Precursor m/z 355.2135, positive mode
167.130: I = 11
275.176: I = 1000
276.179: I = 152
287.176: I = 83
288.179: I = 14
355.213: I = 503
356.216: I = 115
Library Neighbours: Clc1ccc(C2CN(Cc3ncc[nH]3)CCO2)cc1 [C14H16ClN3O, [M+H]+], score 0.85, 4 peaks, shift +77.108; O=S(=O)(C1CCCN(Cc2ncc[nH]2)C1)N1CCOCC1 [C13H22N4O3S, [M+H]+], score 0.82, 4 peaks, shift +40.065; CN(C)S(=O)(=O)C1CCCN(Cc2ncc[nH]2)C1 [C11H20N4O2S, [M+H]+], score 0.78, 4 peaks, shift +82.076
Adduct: [M+H]+
Candidate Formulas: C20H26N4O2 (+1.8 ppm), C18H31N2O3P (-2.8 ppm), C18H36Cl2O2 (-8.5 ppm), C8H23F5N10 (+9.9 ppm), C12H27FN6O5 (+10.0 ppm); 41 CHNOPSFCl formulas within 10 ppm
Formula: C20H26N4O2
Fragments: 287.176 C17H23N2O2+; 275.176 C16H23N2O2+
Rdbe: 10
Groups: amide; tertiary amine; benzene ring; piperazine; imidazole
Smiles: O=C(COc1ccc2c(c1)CCCC2)N1CCN(Cc2ncc[nH]2)CC1
Instrument: Bruker timsTOF Pro 2
Collision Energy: 20 eV
Ccs: 181.5
